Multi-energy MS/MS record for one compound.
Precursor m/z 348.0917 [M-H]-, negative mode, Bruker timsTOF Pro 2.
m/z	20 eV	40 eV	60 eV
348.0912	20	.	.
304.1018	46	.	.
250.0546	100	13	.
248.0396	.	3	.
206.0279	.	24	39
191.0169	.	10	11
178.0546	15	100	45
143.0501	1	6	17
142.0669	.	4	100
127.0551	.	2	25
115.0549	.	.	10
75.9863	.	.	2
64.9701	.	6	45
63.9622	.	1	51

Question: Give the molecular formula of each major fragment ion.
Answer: 304.1018 C16H18NO3S-, 250.0546 C12H12NO3S-, 206.0279 C10H8NO2S-, 191.0169 C10H7O2S-, 178.0546 C6H12NO3S-, 143.0501 C10H7O-, 127.0551 C10H7-, 64.9701 HO2S-
Question: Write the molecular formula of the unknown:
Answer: C17H19NO5S
Question: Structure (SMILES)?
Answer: O=C(O)c1cc(S(=O)(=O)NCCOC2CCC2)cc2ccccc12
